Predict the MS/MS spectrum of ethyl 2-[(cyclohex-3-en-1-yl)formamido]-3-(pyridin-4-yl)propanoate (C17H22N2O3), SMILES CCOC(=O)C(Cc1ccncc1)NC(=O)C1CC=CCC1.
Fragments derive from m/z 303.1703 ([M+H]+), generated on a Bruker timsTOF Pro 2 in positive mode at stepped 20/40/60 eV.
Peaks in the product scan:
INTENSE (over 30%): [104.0500 [C7H6N+]	150.0554 [C8H8NO2+]	178.0870 [C10H12NO2+]]
FAINT (up to 5%): [122.0605 [C7H8NO+]	126.0920 [C7H12NO+]	303.1714 [C17H23N2O3+]]
CCS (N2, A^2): 178.3
